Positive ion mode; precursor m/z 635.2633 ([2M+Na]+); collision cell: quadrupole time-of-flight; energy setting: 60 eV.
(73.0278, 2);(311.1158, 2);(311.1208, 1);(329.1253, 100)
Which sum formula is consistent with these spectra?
C19H18N2O2
Proposed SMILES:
NC(=O)C1CCCN1C(=O)c1ccc2c(c1)Cc1ccccc1-2
